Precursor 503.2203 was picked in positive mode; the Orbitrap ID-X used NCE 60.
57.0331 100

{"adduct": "[M+H-H2O]+", "formula": "C28H37ClO7", "class": "Steroids and steroid derivatives / Pregnane steroids", "smiles": "CCC(=O)OCC(=O)C1(OC(=O)CC)C(C)CC2C3CCC4=CC(=O)C=CC4(C)C3(Cl)C(O)CC21C", "name": "Beclomethasone dipropionate"}
